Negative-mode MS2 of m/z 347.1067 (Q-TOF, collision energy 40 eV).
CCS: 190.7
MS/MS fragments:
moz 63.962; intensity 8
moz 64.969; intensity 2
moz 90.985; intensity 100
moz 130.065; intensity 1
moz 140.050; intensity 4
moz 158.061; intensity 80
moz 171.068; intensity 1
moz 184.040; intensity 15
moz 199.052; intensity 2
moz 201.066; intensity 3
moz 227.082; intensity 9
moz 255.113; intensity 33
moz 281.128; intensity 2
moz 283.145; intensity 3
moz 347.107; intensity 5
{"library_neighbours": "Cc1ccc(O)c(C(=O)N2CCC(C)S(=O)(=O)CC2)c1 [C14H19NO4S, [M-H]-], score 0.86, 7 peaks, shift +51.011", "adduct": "[M-H]-", "neutral_mass": "348.1144", "formula": "C17H20N2O4S", "smiles": "Cc1c(C(=O)N2CCC(C)S(=O)(=O)CC2)c(O)nc2ccccc12"}
